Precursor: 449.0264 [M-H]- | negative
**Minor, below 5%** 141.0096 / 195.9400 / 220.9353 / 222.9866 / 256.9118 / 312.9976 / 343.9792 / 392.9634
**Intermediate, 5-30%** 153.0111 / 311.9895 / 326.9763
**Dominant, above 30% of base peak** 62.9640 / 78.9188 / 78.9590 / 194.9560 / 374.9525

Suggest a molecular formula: C19H20BrN2O4P. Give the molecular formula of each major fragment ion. 194.9560 C7H4BrN2-, 78.9590 O3P-, 78.9188 Br-. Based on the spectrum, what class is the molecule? Benzenoids > Benzene and substituted derivatives > Anilides. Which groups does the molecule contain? amide, nitrile, benzene ring, aryl bromide. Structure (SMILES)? CCOP(=O)(Cc1ccc(C(=O)Nc2ccc(Br)cc2C#N)cc1)OCC. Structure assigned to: Ibrolipim. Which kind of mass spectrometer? Orbitrap ID-X. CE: NCE 60.
